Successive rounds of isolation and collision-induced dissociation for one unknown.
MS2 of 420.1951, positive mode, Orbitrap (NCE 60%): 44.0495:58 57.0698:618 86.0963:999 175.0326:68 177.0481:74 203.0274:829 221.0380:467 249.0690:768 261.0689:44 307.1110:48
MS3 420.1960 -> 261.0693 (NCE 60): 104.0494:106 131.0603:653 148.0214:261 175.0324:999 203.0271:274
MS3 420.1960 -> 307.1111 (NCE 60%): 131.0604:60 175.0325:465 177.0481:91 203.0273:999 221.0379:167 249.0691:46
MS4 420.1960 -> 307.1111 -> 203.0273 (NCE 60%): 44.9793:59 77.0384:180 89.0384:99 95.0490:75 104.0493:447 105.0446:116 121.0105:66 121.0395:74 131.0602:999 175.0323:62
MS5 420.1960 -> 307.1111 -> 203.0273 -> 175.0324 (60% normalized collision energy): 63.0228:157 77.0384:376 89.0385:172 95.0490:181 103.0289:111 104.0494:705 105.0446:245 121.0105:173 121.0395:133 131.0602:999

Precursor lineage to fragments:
C21H30N3O4S+ -(C8H17NO2)-> C13H13N2O2S+
C21H30N3O4S+ -(C6H11NO)-> C15H19N2O3S+ -(C5H12O2)-> C10H7N2OS+ -(CO)-> C9H7N2S+
Precursor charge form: [M+H]+. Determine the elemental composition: C21H29N3O4S. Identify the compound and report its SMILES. CCOC(=O)c1sc2nc3c(cc2c1NC(=O)CNCC(C)C)COC(C)(C)C3.
